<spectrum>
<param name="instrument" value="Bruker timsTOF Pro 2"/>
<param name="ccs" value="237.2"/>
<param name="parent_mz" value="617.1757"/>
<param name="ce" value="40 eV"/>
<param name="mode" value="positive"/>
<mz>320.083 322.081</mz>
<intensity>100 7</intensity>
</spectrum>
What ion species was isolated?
[2M+Na]+
Give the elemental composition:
C16H15N3OS
